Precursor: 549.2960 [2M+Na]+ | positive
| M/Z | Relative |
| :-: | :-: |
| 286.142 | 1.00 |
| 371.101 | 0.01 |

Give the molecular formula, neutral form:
C15H21NO3
Peak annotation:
286.142 C15H21NNaO3+
Instrument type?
Bruker timsTOF Pro 2
Energy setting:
20 eV
CCS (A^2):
225.4
